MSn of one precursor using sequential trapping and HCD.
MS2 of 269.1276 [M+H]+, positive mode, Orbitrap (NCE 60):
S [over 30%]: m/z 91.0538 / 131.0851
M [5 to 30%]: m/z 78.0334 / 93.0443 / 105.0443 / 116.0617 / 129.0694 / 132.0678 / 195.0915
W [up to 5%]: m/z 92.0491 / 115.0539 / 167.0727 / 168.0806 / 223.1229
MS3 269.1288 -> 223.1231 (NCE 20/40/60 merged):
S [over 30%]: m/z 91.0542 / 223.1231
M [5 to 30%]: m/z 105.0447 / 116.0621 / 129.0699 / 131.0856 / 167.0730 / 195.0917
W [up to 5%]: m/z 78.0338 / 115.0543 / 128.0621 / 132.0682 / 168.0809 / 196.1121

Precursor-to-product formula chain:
C16H17N2O2+ -(CH2O2)-> C15H15N2+
{"formula": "C16H16N2O2", "smiles": "C1C(c2ccccc2)CCN1c1cccc(C(=O)O)n1"}
